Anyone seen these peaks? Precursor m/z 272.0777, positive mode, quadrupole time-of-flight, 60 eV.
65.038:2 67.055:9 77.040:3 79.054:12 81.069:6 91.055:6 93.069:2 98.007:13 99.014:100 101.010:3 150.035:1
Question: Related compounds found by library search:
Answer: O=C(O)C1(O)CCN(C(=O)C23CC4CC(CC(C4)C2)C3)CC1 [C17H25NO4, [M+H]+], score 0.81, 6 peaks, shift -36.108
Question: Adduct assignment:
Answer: [M+H-H2O]+
Question: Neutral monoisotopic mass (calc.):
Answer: 289.0806
Question: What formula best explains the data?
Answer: C12H19NO3S2
Question: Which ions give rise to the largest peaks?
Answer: 99.014 C4H5NS+, 98.007 C4H4NS+, 81.069 C6H9+, 79.054 C6H7+, 67.055 C5H7+
Question: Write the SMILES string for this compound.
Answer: CC1CCC(O)(CS(=O)(=O)Cc2nccs2)CC1
